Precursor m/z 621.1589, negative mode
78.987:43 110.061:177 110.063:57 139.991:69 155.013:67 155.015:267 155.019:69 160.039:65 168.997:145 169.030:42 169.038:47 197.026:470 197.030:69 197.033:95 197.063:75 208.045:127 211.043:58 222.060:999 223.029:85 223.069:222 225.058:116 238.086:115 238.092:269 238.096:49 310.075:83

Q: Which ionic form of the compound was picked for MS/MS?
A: [2M-H]-
Q: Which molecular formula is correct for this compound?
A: C14H17NO5S
Q: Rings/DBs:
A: 7
Q: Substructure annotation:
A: carboxylic acid; amide; sulfone; benzene ring
Q: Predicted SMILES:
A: CC(C(=O)O)N(C(=O)c1ccc(S(C)(=O)=O)cc1)C1CC1
Q: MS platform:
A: Bruker timsTOF Pro 2
Q: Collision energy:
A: 60 eV
Q: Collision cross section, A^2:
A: 236.0
